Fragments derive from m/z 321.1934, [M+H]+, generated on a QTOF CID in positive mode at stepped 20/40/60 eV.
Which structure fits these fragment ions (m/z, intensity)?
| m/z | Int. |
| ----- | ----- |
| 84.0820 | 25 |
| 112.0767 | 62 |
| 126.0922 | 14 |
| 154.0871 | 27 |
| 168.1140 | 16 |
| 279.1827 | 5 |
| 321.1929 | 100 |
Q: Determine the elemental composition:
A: C16H24N4O3
Q: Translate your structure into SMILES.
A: C1(C(=O)N2CCC(c3nc(C)no3)CC2)CCCN(C(C)=O)C1
